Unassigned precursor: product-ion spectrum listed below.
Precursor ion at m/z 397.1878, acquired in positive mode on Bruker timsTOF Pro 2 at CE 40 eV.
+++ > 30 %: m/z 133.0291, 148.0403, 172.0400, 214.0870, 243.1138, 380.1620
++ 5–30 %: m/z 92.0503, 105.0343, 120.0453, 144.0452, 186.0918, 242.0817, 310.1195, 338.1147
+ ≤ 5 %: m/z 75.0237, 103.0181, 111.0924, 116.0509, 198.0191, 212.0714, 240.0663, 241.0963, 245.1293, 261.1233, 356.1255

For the [M+H]+ case the neutral comes to 397.1878 - 1.0073 = 396.1805 Da.
Within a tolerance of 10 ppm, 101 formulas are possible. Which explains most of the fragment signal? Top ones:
C14H24N10O2S +0.2 ppm, 99%
C18H25FN4O5 -0.9 ppm, 99%
C21H24N4O4 +1.9 ppm, 99%
C11H22F2N10O4 +2.9 ppm, 98%
Result: C21H24N4O4 (+1.9 ppm, RDBE 12). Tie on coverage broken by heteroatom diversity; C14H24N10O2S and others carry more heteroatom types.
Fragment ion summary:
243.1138 C14H15N2O2+, loss of C7H10N2O2
214.0870 C13H12NO2+, loss of C8H13N3O2
172.0400 C10H6NO2+, loss of C11H19N3O2
148.0403 C8H6NO2+, loss of C13H19N3O2
133.0291 C8H5O2+, loss of C13H20N4O2
Q: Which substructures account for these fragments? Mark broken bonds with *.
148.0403 *C(=O)c1cccc(C(N)=O)c1
133.0291 *C(=O)c1cccc(C(*)=O)c1
Hence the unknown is c1(C(C)C)cc(C(=O)N2CC3CN(C(=O)c4cccc(C(N)=O)c4)CC3C2)on1, corresponding to C21H24N4O4.
